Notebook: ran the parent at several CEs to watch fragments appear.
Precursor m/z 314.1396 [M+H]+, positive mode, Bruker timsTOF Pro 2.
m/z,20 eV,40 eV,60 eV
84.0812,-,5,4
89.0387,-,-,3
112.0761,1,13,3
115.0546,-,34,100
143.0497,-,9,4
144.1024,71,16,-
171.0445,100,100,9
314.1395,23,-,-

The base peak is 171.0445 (C11H7O2+) when the collision energy is low and 115.0546 (C9H7+) when it is high.
Fragments	171.0445 C11H7O2+, 144.1024 C7H14NO2+, 115.0546 C9H7+, 112.0761 C6H10NO+
Formula	C18H19NO4
Smiles	COC(=O)C1CCN(C(=O)c2cc3ccccc3cc2O)CC1
